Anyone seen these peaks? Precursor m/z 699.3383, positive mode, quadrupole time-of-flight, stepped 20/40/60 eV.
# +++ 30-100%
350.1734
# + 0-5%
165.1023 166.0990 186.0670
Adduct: [2M+H]+
Formula: C18H19N7O
Fragments: 350.1734 C18H20N7O+, 186.0670 C10H8N3O+
Smiles: CNc1cc2c(nn1)CCN(C(=O)c1nn(-c3ccccc3)nc1C)C2
